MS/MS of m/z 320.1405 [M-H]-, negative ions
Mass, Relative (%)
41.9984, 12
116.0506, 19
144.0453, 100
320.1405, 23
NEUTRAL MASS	321.1477
FORMULA	C19H19N3O2
DIAGNOSTIC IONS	41.9984 = cyanate
SMILES	CN(CCNC(=O)c1cc(=O)[nH]c2ccccc12)c1ccccc1
INSTRUMENT	Orbitrap ID-X, MSn scans merged into one pseudo-MS2
COLLISION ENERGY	merged NCE 20/40/45/60
